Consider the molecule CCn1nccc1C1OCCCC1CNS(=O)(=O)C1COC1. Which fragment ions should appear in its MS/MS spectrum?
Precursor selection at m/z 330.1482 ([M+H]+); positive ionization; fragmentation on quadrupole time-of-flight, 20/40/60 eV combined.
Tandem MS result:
minor (0-5%): 81.0460 [C4H5N2+] / 109.0769 [C6H9N2+] / 121.0765 [C7H9N2+] | intermediate (5-30%): 97.0674 / 135.0927 [C8H11N2+] / 193.1345 [C11H17N2O+] | dominant (30-100%): 181.1343 [C10H17N2O+] / 330.1489 [C14H24N3O4S+]
CCS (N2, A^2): 170.6
